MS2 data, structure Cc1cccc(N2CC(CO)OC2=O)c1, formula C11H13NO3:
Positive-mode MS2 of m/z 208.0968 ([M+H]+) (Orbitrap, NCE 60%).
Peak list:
major, > 30 %: m/z 91.054 [C7H7+] 120.081 [C8H10N+]
moderate, 5–30 %: m/z 57.034 [C3H5O+] 65.039 92.062 [C7H8+] 93.070 [C7H9+] 95.049 106.066 [C7H8N+] 109.065 118.066 [C8H8N+] 130.066 [C9H8N+] 131.074 [C9H9N+]
